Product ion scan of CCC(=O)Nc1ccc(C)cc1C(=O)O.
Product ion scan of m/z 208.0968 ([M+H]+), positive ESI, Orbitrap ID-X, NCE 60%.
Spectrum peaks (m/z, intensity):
[
106.065; 1.00
79.054; 0.70
134.060; 0.39
95.049; 0.26
57.033; 0.17
77.038; 0.07
]
